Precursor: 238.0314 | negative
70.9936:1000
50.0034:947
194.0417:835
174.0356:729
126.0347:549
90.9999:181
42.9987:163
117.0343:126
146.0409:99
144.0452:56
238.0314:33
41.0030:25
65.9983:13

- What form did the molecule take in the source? [M-H]-
- Molecule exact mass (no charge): 239.0394
- Determine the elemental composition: C11H7F2NO3
- Annotation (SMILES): O=C(O)c1oc(-c2ccccc2)nc1C(F)F
- Instrument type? Orbitrap ID-X, MSn scans merged into one pseudo-MS2
- CE: merged NCE 15/20/40/60
